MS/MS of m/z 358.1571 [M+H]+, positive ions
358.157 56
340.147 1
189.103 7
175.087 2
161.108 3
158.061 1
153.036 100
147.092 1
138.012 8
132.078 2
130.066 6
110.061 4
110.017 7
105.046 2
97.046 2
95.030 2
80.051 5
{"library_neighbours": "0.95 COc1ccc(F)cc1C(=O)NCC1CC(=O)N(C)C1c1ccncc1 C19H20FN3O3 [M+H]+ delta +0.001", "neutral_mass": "357.1489", "candidate_formulas": "C19H20FN3O3 (+2.7 ppm), C15H19N9S (+4.0 ppm), C22H19N3O2 (+5.9 ppm), C15H29Cl2NO4 (+6.9 ppm), C14H23N5O4S (+7.7 ppm); 67 CHNOPSFCl formulas within 10 ppm", "formula": "C19H20FN3O3", "fragments": "153.036 C8H6FO2+", "name": "2-fluoro-6-methoxy-N-{[(2R,3S)-1-methyl-5-oxo-2-(pyridin-4-yl)pyrrolidin-3-yl]methyl}benzamide", "smiles": "c1(F)cccc(OC)c1C(=O)NCC1CC(=O)N(C)C1c1ccncc1", "instrument": "Bruker timsTOF Pro 2", "collision_energy": "20/40/60 eV combined", "ccs": "189.2"}
